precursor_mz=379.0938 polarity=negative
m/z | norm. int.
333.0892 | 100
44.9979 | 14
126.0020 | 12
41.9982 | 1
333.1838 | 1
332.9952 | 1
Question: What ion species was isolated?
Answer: [M+HCOO]-
Question: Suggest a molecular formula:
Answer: C14H17F3N2O2S
Question: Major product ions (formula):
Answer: 333.0892 C14H16F3N2O2S-; 126.0020 C5H4NOS-
Question: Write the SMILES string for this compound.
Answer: NC(=O)c1ccc(C(=O)NCC2CCC(C(F)(F)F)CC2)s1
Question: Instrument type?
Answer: Orbitrap ID-X
Question: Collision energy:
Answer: NCE 15%
